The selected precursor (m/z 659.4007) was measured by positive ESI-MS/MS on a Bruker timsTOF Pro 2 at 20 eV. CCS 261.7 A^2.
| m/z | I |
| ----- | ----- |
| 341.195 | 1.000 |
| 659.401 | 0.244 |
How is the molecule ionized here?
[2M+Na]+
Neutral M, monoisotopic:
318.2056
Which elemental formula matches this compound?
C17H26N4O2
